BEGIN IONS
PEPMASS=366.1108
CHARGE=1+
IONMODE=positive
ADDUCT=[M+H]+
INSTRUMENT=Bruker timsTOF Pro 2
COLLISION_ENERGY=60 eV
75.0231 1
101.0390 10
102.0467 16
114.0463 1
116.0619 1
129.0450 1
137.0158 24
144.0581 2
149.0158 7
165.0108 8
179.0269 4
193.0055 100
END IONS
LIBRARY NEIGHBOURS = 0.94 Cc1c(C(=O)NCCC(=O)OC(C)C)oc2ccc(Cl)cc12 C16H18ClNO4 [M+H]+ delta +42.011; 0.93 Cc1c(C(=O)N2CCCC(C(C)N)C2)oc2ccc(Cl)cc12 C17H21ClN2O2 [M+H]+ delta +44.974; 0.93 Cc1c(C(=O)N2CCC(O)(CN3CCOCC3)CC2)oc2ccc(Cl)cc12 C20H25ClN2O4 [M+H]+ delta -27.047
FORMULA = C18H20ClNO5
SMILES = Cc1c(C(=O)N(CCC(=O)O)C2CCOCC2)oc2ccc(Cl)cc12
